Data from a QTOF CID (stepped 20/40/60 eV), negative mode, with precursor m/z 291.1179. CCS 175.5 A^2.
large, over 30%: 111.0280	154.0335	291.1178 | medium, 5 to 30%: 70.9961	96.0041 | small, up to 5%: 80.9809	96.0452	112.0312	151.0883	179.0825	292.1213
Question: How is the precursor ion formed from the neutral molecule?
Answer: [M-H]-
Question: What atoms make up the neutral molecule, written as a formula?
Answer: C15H20N2O2S
Question: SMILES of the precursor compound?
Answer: CCC(NC(=O)c1cc(C)c(C)s1)c1c(C)noc1C
